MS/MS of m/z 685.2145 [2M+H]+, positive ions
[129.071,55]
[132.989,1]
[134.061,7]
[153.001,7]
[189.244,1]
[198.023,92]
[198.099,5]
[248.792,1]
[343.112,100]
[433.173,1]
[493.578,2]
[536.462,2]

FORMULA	C18H18N2O3S
GROUPS	amide; sulfonamide; benzene ring
SMILES	Cc1ccc(S(N)(=O)=O)c(C(=O)NC2C3Cc4ccccc4C32)c1
NAME	N-{1H,1aH,6H,6aH-cyclopropa[a]inden-1-yl}-5-methyl-2-sulfamoylbenzamide
INSTRUMENT	Bruker timsTOF Pro 2
COLLISION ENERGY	20/40/60 eV combined
CCS	291.0
